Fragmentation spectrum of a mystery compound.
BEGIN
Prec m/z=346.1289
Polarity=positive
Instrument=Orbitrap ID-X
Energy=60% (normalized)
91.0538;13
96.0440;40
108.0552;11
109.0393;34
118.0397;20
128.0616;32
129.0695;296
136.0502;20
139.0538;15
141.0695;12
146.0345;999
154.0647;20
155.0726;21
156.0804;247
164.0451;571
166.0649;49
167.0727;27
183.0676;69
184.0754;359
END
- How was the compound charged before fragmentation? [M+H]+
- Formula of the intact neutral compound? C19H15N5O2
- Deduced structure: O=C(NCc1cccnc1Oc1ccccc1)c1cnn2cccnc12
- Molecule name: N-[(2-PHENOXYPYRIDIN-3-YL)METHYL]PYRAZOLO[1,5-A]PYRIMIDINE-3-CARBOXAMIDE
